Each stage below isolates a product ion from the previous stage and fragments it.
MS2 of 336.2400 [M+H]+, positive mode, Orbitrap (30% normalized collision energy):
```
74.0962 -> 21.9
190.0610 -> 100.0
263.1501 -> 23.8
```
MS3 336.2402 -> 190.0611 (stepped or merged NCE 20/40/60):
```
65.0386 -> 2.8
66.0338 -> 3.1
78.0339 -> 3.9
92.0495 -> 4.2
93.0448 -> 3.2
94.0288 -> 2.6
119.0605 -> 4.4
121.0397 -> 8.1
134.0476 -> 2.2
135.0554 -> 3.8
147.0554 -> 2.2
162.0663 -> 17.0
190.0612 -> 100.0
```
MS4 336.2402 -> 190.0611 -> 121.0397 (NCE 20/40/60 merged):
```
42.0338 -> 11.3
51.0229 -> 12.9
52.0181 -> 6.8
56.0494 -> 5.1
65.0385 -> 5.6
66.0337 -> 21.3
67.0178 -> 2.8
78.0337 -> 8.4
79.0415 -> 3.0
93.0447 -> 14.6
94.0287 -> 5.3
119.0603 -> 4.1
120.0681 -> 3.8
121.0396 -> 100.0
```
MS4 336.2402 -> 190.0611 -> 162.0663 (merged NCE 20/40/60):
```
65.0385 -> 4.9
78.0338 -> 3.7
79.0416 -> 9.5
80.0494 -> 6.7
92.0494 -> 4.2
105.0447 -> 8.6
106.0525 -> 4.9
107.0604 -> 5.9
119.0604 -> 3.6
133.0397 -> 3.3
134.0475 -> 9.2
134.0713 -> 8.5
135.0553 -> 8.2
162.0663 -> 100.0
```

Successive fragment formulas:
C17H30N5O2+ -(C8H22N2)-> C9H8N3O2+ -(CO)-> C8H8N3O+
1. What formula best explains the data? C17H29N5O2
2. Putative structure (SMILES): CCN(CC)C(=O)Nc1cc(NC(=O)N(CC)CC)c(C)nc1C
